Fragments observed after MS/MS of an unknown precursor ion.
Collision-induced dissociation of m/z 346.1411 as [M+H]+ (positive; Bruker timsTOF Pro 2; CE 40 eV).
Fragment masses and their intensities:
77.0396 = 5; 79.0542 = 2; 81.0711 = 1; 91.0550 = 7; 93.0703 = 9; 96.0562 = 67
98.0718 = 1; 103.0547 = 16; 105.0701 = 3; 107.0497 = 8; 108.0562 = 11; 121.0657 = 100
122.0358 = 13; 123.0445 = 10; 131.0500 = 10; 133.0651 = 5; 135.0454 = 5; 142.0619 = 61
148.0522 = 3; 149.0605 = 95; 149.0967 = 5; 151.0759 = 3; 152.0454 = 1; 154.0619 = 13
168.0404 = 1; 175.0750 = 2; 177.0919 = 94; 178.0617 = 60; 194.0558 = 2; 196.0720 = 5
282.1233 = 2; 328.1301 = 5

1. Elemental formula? C17H19N3O5
2. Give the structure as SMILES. CCOc1ccc2c(c1)CC(C(=O)Nc1ccn(CC(=O)O)n1)CO2
